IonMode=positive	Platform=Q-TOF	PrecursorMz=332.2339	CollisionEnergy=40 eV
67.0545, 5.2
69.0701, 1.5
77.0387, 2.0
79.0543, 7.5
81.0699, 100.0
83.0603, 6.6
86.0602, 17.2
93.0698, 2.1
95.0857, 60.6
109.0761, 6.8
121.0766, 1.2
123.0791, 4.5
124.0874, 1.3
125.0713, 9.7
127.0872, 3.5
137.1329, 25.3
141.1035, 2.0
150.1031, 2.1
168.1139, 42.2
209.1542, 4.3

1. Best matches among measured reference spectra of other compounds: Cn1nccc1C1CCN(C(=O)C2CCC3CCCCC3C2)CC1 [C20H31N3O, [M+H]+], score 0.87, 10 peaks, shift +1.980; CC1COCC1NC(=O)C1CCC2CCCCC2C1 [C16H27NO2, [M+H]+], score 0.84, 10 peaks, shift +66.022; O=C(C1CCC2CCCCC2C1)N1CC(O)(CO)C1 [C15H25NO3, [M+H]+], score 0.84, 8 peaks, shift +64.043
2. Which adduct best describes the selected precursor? [M+H]+
3. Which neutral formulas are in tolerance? C19H29N3O2 (+2.0 ppm), C9H27F2N9O2 (+3.2 ppm), C14H29F4N3O (+5.9 ppm), C14H27F2N7 (-9.0 ppm), C17H28F3N3 (+9.3 ppm); 13 CHNOPSFCl formulas within 10 ppm
4. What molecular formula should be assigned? C19H29N3O2
5. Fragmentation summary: 168.1139 C8H14N3O+, 95.0857 C7H11+, 81.0699 C6H9+
6. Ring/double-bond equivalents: 7
7. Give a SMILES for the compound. Cn1cc(C2CN(C(=O)C3CCC4CCCCC4C3)CCO2)cn1
